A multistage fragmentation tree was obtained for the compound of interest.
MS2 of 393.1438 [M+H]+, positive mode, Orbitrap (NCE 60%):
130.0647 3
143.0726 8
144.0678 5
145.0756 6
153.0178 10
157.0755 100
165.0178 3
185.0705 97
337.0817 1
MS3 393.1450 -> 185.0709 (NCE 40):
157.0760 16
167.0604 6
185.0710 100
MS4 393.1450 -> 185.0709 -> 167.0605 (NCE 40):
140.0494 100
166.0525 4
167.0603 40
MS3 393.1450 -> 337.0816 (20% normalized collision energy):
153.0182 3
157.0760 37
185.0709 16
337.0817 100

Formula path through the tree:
C22H21N2O5+ -(C11H12O4)-> C11H9N2O+ -(H2O)-> C11H7N2+
C22H21N2O5+ -(C4H8)-> C18H13N2O5+
Formula	C22H20N2O5
Smiles	CC1(C)CC(=O)c2c(O)cc(OCC(=O)Nc3cccc4ncccc34)cc2O1
Name	2-[(5-hydroxy-2,2-dimethyl-4-oxo-3,4-dihydro-2H-chromen-7-yl)oxy]-N-(5-quinolinyl)acetamide
